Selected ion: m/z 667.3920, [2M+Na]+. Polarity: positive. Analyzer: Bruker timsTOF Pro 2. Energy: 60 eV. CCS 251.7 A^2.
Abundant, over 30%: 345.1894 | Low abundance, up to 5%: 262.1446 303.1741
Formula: C16H26N4O3
Fragments: 345.1894 C16H26N4NaO3+
Name: 2-(cyclohexyloxy)-1-[(2S,4R)-4-methoxy-2-(4-methyl-4H-1,2,4-triazol-3-yl)pyrrolidin-1-yl]ethan-1-one
Smiles: c1(C2CC(OC)CN2C(=O)COC2CCCCC2)nncn1C
